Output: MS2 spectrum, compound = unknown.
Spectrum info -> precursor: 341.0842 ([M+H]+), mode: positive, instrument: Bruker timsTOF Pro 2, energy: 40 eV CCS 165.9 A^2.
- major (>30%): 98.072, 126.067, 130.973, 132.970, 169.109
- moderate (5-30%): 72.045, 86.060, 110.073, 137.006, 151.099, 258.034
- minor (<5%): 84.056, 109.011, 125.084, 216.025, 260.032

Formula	C14H17ClN4O2S
Smiles	Cc1n[nH]c(C2CN(C(=O)CCc3ccc(Cl)s3)CCO2)n1
Name	3-(5-chlorothiophen-2-yl)-1-[2-(3-methyl-1H-1,2,4-triazol-5-yl)morpholin-4-yl]propan-1-one
